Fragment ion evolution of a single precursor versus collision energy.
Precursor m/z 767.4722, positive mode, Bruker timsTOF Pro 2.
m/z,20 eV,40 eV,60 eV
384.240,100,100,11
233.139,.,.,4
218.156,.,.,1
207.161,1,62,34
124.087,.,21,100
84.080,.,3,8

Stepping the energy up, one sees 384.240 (C21H30N5O2+) lose its lead to 124.087 (C6H10N3+).
1. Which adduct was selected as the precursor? [2M+H]+
2. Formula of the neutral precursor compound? C21H29N5O2
3. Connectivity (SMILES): CCOc1cccc(CNC(=O)N2CCCCC2c2nnc3n2CCCC3)c1
